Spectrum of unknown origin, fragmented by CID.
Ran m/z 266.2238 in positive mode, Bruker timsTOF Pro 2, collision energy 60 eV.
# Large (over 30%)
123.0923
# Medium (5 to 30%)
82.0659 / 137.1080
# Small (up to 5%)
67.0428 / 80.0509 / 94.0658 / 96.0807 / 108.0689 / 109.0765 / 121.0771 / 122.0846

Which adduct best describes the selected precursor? [M+H]+
MolecularFormula: C15H27N3O
Give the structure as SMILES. CCCN(CCC)C(=O)CCc1c(C)nn(C)c1C
